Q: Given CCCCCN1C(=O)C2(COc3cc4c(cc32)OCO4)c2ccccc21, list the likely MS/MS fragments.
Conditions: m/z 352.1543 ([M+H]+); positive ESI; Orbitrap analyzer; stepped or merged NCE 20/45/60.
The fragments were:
79.0179[83] (C5H3O+)
107.0128[185] (C6H3O2+)
130.0653[120] (C9H8N+)
137.0234[999] (C7H5O3+)
158.0603[335] (C10H8NO+)
159.0681[238] (C10H9NO+)
196.0760[261] (C13H10NO+)
215.1309[91] (C14H17NO+)
224.0712[178] (C14H10NO2+)
252.0660[198] (C15H10NO3+)
282.0767[143] (C16H12NO4+)
352.1542[537] (C21H22NO4+)
